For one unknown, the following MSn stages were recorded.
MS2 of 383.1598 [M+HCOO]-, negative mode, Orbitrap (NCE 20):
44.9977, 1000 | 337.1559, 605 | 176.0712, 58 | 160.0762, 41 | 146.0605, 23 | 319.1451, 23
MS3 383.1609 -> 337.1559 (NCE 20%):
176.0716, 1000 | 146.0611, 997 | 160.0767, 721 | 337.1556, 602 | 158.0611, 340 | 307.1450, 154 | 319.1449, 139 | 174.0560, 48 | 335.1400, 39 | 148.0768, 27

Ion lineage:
C21H23N2O5- -(CH2O2)-> C20H21N2O3-
1. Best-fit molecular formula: C20H22N2O3
2. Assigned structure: CNC(=O)c1cccc(CCNC(=O)c2cccc3c2CCOC3)c1
